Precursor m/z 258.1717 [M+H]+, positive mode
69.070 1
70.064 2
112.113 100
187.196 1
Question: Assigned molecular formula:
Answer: C14H19N5
Question: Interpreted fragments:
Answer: 112.113 C7H14N+
Question: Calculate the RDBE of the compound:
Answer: 8
Question: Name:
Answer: 4-methyl-1-[(1-phenyl-1H-1,2,3,4-tetrazol-5-yl)methyl]piperidine
Question: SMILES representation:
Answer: CC1CCN(Cc2nnnn2-c2ccccc2)CC1
Question: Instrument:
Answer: Bruker timsTOF Pro 2
Question: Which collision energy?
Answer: 20/40/60 eV combined
Question: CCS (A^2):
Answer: 231.7
